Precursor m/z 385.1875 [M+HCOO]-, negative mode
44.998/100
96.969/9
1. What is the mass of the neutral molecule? 340.1899
2. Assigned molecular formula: C19H24N4O2
3. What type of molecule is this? Benzenoids / Phenol ethers
4. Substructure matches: benzene ring
5. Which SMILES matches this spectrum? N=C(N)c1ccc(OCCCCCOc2ccc(C(=N)N)cc2)cc1
6. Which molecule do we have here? pentamidine
7. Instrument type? Orbitrap ID-X
8. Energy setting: 15% (normalized)
